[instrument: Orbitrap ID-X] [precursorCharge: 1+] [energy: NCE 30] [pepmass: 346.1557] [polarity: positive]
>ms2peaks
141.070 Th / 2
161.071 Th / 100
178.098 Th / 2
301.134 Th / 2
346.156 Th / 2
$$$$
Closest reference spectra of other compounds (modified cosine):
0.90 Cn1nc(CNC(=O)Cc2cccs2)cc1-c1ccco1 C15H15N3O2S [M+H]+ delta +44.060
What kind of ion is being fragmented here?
[M+H]+
Formula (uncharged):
C21H19N3O2
Molecular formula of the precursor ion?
C21H20N3O2+
Which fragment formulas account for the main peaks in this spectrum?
161.071 C9H9N2O+
Top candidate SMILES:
Cn1nc(CNC(=O)Cc2cccc3ccccc23)cc1-c1ccco1
